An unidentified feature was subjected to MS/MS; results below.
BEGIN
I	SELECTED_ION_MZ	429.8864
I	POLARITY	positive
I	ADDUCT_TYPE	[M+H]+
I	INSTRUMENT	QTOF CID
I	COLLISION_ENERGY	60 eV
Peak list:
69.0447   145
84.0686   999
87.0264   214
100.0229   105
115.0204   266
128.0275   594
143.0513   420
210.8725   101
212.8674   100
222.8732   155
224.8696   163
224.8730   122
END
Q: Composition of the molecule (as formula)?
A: C11H10BrCl2N3O2S2
Q: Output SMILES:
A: Brc1cc(S(=O)(=O)Nc2nnc(C(C)C)s2)c(Cl)cc1Cl
Q: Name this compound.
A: 5-bromo-2,4-dichloro-N-[5-(propan-2-yl)-1,3,4-thiadiazol-2-yl]benzene-1-sulfonamide
